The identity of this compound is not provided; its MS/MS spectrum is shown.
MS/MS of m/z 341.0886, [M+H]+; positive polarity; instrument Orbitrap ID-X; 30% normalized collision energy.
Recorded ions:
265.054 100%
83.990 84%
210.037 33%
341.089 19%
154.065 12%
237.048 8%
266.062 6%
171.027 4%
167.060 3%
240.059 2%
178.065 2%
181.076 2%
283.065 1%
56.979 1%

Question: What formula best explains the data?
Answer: C17H16N4S2
Question: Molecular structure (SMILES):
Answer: CCCSCc1nnc2sc(-c3cccc4ccccc34)nn12
